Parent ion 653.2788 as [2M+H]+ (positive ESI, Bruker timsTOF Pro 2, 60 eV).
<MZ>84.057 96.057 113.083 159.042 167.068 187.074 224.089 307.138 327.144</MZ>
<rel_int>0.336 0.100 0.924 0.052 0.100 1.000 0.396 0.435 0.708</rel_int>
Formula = C15H17F3N4O
Smiles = Cn1cnnc1CNC(=O)C(C)(C)c1cccc(C(F)(F)F)c1
